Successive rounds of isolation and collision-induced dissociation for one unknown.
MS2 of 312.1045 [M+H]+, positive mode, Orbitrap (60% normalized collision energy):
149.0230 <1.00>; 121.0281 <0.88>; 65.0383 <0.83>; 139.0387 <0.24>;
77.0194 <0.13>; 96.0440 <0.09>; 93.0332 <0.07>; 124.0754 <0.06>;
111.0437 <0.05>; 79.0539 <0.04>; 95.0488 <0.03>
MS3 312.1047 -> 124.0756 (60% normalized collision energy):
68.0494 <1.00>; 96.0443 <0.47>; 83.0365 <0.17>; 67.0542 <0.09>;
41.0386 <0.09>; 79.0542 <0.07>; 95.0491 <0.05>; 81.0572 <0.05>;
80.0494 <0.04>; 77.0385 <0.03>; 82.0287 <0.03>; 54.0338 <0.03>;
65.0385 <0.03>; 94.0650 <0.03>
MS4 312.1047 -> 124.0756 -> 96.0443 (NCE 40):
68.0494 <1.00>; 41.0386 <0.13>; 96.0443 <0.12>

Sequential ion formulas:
C15H16F2NO4+ -(C8H6F2O3)-> C7H10NO+ -(C2H4)-> C5H6NO+
{"formula": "C15H15F2NO4", "smiles": "O=C(O)c1cccc(C(=O)NCC23OCCCC2C3(F)F)c1"}
